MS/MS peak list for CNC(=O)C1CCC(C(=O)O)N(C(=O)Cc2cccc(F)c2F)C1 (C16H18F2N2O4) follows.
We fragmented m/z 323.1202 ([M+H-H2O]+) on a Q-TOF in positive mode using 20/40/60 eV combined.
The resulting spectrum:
strong (>30%): 141.103 [C7H13N2O+] 295.125 [C15H17F2N2O2+] 127.036 [C7H5F2+]
medium (5-30%): 110.061 124.076 [C7H10NO+] 82.066 [C5H8N+]
weak (<5%): 86.061 [C4H8NO+] 112.076 [C6H10NO+] 277.116 [C15H15F2N2O+]
Ion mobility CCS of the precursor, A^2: 169.1
